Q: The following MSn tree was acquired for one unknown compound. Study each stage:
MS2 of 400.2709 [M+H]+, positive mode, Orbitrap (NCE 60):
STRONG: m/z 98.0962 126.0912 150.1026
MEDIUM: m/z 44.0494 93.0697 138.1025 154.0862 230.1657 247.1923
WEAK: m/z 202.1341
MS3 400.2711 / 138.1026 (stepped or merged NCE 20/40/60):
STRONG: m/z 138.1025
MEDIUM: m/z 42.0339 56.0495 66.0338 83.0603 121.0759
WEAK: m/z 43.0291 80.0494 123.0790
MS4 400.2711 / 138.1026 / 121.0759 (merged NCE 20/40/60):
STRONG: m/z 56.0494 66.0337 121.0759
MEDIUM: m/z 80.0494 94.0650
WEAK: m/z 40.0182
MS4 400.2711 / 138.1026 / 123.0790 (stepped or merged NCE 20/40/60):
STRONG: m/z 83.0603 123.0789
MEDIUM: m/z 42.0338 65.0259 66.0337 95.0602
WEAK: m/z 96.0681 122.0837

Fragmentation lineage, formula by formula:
C22H34N5O2+, minus C15H22N2O2 gives C7H12N3+, minus H3N gives C7H9N2+
C22H34N5O2+, minus C15H22N2O2 gives C7H12N3+, minus CH3 gives C6H9N3+
{"formula": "C22H33N5O2", "smiles": "CCc1nc(C)cc(N2CCC3(NC(=O)CN4CCCCCC4=O)CCCC23)n1"}
